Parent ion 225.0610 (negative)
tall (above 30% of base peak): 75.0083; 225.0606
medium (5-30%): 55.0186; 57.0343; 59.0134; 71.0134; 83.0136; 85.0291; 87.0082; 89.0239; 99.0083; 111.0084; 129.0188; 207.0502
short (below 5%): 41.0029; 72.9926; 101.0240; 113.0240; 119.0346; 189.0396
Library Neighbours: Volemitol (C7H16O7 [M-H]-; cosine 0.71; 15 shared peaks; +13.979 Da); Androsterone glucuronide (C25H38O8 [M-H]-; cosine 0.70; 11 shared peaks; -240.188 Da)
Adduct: [M-H]-
Formula: C7H14O8
Smiles: O=C(O)C(O)C(O)C(O)C(O)C(O)CO
Name: Glucoheptonic acid
Instrument: Orbitrap ID-X, MSn scans merged into one pseudo-MS2
Collision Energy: stepped or merged NCE 20/30/40/60
